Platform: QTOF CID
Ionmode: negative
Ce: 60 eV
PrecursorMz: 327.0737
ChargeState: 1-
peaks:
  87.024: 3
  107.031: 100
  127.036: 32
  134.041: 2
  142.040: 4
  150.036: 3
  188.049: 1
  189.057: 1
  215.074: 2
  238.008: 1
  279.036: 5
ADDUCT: [M-H]-
NEUTRAL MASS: 328.0806
PRECURSOR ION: C13H13F2N4O2S-
FRAGMENTS: 279.036 C11H8FN4O2S-, 127.036 C7H5F2-, 107.031 C7H4F-
FORMULA: C13H14F2N4O2S
RDBE: 8
GROUPS: aniline nitrogen; sulfonamide; benzene ring; aryl fluoride
SMILES: Cc1cc(S(=O)(=O)Nc2nc3n(n2)CCCC3)c(F)cc1F
